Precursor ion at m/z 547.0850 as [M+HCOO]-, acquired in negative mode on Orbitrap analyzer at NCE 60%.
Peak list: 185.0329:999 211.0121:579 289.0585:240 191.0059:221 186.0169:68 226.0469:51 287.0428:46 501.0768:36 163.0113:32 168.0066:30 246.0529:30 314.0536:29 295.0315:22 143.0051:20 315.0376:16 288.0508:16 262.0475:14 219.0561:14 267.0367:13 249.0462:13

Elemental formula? C24H12F6N4O2. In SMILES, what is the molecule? N#Cc1ccc(NC(=O)c2cccc(C(=O)Nc3ccc(C#N)c(C(F)(F)F)c3)c2)cc1C(F)(F)F. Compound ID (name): DJ-V-159.
